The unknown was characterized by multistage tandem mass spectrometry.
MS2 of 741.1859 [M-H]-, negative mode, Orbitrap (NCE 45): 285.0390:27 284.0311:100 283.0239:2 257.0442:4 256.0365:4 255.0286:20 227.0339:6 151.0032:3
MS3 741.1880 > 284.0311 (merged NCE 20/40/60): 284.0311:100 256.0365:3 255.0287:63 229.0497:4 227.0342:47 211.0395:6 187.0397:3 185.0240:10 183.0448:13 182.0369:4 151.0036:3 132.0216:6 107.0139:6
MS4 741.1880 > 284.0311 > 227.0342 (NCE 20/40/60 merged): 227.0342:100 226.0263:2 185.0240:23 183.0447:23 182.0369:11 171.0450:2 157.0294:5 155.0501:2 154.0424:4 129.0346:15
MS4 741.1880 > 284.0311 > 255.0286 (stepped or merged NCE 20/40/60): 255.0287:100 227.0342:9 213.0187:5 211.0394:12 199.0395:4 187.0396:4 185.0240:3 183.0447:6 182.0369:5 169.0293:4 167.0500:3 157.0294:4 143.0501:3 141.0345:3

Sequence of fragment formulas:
C32H37O20- -(C17H29O14)-> C15H8O6- -(CHO)-> C14H7O5-
{"formula": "C32H38O20", "class": "Flavonoid glycosides", "smiles": "OC1C(Oc2c(-c3ccc(O)cc3)oc3cc(O)cc(O)c3c2=O)OC(CO)C(O)C1OC1OC(CO)C(O)C(O)C1OC1OCC(O)C(O)C1O"}
